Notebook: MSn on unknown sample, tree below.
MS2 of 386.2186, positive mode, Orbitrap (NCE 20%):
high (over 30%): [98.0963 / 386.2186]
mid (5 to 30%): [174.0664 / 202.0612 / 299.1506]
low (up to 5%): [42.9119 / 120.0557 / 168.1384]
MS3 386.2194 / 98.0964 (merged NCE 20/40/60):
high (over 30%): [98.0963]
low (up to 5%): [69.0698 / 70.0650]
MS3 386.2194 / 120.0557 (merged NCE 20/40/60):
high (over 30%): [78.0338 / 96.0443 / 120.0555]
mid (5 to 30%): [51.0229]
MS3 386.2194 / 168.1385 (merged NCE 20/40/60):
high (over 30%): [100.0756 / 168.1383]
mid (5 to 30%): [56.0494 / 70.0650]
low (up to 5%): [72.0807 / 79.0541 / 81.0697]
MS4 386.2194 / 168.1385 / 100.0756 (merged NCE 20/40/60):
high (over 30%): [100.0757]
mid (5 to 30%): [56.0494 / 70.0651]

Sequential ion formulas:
C20H28N5O3+, minus C14H16N4O3 gives C6H12N+
C20H28N5O3+, minus C14H22N2O3 gives C6H6N3+
C20H28N5O3+, minus C10H10N4O2 gives C10H18NO+, minus C5H8 gives C5H10NO+
{"adduct": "[M+H]+", "formula": "C20H27N5O3", "smiles": "C1CN(C(=O)CCc2nc(-c3ccccn3)no2)CCC1CN1CCOCC1"}
